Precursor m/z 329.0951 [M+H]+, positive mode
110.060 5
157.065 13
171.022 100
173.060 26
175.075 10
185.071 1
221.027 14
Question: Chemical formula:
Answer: C17H16N2O3S
Question: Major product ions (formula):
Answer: 221.027 C11H9O3S+, 171.022 C6H7N2O2S+, 157.065 C11H9O+
Question: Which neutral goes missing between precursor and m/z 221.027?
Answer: C6H8N2
Question: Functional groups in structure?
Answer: methoxy; sulfonamide; benzene ring; pyridine
Question: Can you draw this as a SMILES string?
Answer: COc1ccc(S(=O)(=O)NCc2ccccn2)c2ccccc12
Question: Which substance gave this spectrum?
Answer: 4-methoxy-N-[(pyridin-2-yl)methyl]naphthalene-1-sulfonamide
Question: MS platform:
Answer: Orbitrap ID-X
Question: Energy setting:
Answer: NCE 30
